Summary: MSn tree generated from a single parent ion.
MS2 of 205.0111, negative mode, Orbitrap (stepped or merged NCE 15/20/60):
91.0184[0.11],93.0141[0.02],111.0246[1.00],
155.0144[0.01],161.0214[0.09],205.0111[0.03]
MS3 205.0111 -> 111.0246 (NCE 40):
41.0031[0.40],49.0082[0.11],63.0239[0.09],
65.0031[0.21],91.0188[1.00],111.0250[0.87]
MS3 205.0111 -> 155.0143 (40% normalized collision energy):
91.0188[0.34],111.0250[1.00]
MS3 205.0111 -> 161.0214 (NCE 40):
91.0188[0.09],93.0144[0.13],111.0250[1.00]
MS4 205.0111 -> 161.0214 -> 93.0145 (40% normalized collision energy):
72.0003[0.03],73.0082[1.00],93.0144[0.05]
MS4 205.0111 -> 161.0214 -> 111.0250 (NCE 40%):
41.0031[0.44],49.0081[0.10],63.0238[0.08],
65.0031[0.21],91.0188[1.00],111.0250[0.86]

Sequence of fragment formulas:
C8H4F3O3- -(C2F2O2)-> C6H4FO-
C8H4F3O3- -(CF2)-> C7H4FO3-
C8H4F3O3- -(CO2)-> C7H4F3O- -(CH2F2O)-> C6H2F-
C8H4F3O3- -(CO2)-> C7H4F3O- -(CF2)-> C6H4FO-
1. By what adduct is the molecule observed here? [M-H]-
2. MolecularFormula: C8H5F3O3
3. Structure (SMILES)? O=C(O)c1ccc(F)cc1OC(F)F
4. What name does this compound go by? 2-(difluoromethoxy)-4-fluorobenzoic acid
